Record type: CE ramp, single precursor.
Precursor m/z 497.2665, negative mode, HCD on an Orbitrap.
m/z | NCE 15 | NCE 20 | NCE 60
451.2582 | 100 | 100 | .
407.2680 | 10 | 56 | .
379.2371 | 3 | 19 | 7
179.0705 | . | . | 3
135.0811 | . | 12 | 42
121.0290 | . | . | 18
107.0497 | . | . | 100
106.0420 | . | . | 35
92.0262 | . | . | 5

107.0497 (C7H7O-) becomes the base peak at high energy, while 451.2582 (C27H35N2O4-) holds that role at low energy.
1. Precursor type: [M+HCOO]-
2. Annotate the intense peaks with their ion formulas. 451.2582 C27H35N2O4-, 135.0811 C9H11O-, 121.0290 C7H5O2-, 107.0497 C7H7O-, 106.0420 C7H6O-
3. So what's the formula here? C27H36N2O4
4. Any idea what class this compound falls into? Organoheterocyclic compounds > Piperidines > Phenylpiperidines
5. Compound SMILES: CCOc1cc(CC(=O)NC(CC(C)C)c2ccccc2N2CCCCC2)ccc1C(=O)O
6. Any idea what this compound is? Repaglinide
7. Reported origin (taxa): Salvia regla
